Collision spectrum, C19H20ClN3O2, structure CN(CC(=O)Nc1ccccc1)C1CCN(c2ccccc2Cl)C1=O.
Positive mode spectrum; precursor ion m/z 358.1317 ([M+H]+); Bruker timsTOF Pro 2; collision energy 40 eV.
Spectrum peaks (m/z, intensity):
strong (>30%): 209.085 [C11H14ClN2+] 237.080 [C12H14ClN2O+]
medium (5-30%): 72.081 [C4H10N+] 138.011 [C7H5ClN+] 140.027 [C7H7ClN+] 166.043 [C9H9ClN+] 191.119 [C11H15N2O+] 194.038 [C10H9ClNO+]
weak (<5%): 70.065 [C4H8N+] 120.082 [C8H10N+] 130.065 [C9H8N+]
Ion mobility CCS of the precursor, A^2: 185.1
